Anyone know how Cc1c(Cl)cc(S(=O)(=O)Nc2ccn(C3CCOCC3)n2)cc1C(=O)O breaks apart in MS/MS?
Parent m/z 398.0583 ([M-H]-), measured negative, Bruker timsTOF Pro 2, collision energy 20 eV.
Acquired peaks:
m/z, I
188.9788, 38
203.9897, 6
230.0609, 8
270.0116, 100
318.0922, 8
324.0596, 51
354.0695, 62
398.0594, 78
